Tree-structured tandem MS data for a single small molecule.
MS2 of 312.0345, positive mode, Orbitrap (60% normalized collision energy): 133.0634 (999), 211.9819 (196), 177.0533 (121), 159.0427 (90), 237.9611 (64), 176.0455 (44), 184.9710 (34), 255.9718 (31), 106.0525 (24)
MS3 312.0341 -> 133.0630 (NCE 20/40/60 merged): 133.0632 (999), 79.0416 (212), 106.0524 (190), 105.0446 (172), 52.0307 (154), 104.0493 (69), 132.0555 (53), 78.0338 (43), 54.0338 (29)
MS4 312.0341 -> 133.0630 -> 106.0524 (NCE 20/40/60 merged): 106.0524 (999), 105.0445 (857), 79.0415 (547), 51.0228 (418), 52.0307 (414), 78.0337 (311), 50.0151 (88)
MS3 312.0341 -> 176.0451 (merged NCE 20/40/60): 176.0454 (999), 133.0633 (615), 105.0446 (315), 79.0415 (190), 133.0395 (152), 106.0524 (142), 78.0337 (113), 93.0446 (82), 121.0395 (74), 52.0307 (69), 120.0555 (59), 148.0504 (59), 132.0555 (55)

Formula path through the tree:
C12H15BrN3O2+ -(C5H8BrO2)-> C7H7N3+ -(CHN)-> C6H6N2+
C12H15BrN3O2+ -(C4H9Br)-> C8H6N3O2+
{"adduct": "[M+H]+", "formula": "C12H14BrN3O2", "smiles": "CC(C)(C)OC(=O)Nc1cc2cn[nH]c2cc1Br"}
